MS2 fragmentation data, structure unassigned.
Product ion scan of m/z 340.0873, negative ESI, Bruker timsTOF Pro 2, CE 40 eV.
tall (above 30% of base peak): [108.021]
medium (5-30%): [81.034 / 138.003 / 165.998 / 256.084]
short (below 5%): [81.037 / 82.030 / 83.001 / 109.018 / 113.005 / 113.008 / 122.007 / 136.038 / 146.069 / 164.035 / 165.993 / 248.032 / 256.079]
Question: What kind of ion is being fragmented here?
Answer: [M-H]-
Question: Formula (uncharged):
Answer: C16H15N5O2S
Question: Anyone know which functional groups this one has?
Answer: amide; pyridine; thiophene; pyrazole
Question: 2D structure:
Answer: O=C(CNC(=O)c1ccsc1)Nc1cnn(Cc2ccncc2)c1
